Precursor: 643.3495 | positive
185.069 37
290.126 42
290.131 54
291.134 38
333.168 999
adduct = [2M+Na]+
formula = C18H22N4O
precursor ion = C36H44N8NaO2+
fragments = 333.168 C18H22N4NaO+, 290.126 C16H17N3NaO+
smiles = CN1CC2(CCN(C(=O)c3ccccc3Cn3cccn3)C2)C1
instrument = Bruker timsTOF Pro 2
collision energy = 60 eV
ccs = 254.7
